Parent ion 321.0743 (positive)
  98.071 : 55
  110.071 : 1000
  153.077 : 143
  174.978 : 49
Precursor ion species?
[M+H]+
Which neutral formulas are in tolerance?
C10H11F3N6OS (+1.0 ppm), C11H16N2O7S (-2.5 ppm), C20H10F2O2 (+6.7 ppm); 87 CHNOPSFCl formulas within 10 ppm
Formula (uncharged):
C10H11F3N6OS
MS2 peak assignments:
153.077 C6H9N4O+; 110.071 C5H8N3+; 98.071 C4H8N3+
Fragment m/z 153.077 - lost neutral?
C4H3F3N2S
Name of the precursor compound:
3-[(4,5-dimethyl-4H-1,2,4-triazol-3-yl)methyl]-1-[4-(trifluoromethyl)-1,3-thiazol-2-yl]urea
Tentative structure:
Cc1nnc(CNC(=O)Nc2nc(C(F)(F)F)cs2)n1C
Instrument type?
Bruker timsTOF Pro 2
Collision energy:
60 eV
CCS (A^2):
170.0
